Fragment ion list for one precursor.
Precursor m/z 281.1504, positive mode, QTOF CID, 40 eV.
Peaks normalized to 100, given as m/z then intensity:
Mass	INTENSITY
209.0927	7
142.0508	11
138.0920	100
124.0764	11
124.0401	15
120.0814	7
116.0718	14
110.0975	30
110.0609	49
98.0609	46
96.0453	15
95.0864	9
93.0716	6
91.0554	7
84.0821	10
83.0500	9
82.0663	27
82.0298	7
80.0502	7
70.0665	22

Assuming [M+H]+, what neutral mass results? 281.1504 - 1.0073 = 280.1431 Da.
Candidates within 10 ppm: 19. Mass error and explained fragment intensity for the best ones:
C14H20N2O4 +2.9 ppm, 100%
C12H17FN6O -5.9 ppm, 92%
C8H21N6O3P +6.6 ppm, 93%
Selected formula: C14H20N2O4 (error +2.9 ppm, RDBE 6).
The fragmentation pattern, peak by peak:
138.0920 C8H12NO+, loss of C6H9NO3
124.0401 C6H6NO2+, loss of C8H15NO2
110.0975 C7H12N+, loss of C7H9NO4
110.0609 C6H8NO+, loss of C8H13NO3
98.0609 C5H8NO+, loss of C9H13NO3
82.0663 C5H8N+, loss of C9H13NO4
70.0665 C4H8N+, loss of C10H13NO4; pyrrolinium (proline/pyrrolidine immonium)
Putative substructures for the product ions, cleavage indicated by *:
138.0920 *Cc1c(CC)noc1CC
124.0401 *C(=O)C1CCN(C(*)=O)C1
70.0665 *C1CCN(*)C1
This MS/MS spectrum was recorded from CCc1noc(CC)c1CC(=O)N1CCC(C(=O)O)C1, which has the formula C14H20N2O4.
